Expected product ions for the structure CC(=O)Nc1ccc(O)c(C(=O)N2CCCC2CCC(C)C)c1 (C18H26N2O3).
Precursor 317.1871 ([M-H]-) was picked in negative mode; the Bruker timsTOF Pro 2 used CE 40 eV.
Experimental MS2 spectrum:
317.187 100 C18H25N2O3-
150.056 73 C8H8NO2-
274.169 60 C16H22N2O2-
107.038 57 C6H5NO-
149.048 26 C8H7NO2-
134.025 26 C7H4NO2-
219.077 19 C11H11N2O3-
148.040 10 C8H6NO2-
176.035 8 C9H6NO3-
178.052 6 C9H8NO3-
132.046 6 C8H6NO-
120.045 5 C7H6NO-
